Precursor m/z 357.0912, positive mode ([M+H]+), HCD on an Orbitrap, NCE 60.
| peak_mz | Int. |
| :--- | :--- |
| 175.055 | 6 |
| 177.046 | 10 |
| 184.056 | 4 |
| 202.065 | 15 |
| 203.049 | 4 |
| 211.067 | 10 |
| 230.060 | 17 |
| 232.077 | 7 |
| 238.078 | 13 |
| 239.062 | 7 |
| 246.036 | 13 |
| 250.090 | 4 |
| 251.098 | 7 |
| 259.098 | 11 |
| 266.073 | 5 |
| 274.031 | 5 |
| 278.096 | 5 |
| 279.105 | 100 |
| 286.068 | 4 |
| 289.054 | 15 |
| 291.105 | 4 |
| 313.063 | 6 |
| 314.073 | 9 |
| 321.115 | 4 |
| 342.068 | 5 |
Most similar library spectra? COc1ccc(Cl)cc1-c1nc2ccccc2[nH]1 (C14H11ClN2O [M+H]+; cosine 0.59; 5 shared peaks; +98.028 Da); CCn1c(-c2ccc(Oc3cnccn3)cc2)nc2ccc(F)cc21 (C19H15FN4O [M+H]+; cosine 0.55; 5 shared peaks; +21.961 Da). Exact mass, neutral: 356.0840. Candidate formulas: C18H14ClFN4O (-0.3 ppm), C15H17FN2O5S (-0.8 ppm), C10H16Cl2F2N8 (-1.1 ppm), C14H23F2O2PS2 (-1.7 ppm), C10H20F3O8P (-2.4 ppm); 66 CHNOPSFCl formulas within 5 ppm. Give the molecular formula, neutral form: C18H14ClFN4O. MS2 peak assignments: 342.068 C17H12ClFN4O+; 289.054 C15H11ClFN2O+; 279.105 C16H12FN4+. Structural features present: methoxy, benzene ring, aryl fluoride, aryl chloride. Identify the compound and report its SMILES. COc1cc2c(cc1F)C(c1ccccc1Cl)=NC1=C(C)NNC1=N2.
